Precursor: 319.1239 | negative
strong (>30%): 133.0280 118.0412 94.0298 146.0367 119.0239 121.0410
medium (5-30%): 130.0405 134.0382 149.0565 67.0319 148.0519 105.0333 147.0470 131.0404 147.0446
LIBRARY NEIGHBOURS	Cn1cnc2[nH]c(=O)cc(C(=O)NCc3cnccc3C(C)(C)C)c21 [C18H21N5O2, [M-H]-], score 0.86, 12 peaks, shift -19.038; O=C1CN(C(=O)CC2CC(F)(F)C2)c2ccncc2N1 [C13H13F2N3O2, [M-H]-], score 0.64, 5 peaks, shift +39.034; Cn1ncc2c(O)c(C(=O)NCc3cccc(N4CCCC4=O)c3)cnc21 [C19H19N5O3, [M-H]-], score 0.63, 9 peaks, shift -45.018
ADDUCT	[M-H]-
FORMULA	C15H20N4O2S
SMILES	CCSC1CCCC1NC(=O)c1cc(=O)[nH]c2ncn(C)c12
INSTRUMENT	Bruker timsTOF Pro 2
COLLISION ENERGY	60 eV
CCS	175.1
